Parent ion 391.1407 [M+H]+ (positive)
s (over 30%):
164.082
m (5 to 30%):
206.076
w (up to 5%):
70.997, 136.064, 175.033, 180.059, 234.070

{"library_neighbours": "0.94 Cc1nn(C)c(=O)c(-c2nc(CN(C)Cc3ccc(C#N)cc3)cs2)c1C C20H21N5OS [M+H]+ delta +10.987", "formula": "C19H20F2N4OS", "precursor_ion": "C19H21F2N4OS+", "fragments": "234.070 C11H12N3OS+; 180.059 C8H10N3S+", "groups": "tertiary amine, benzene ring, thiazole, aryl fluoride", "smiles": "Cc1nn(C)c(=O)c(-c2nc(CN(C)Cc3c(F)cccc3F)cs2)c1C", "instrument": "Bruker timsTOF Pro 2", "collision_energy": "60 eV", "ccs": "186.6"}
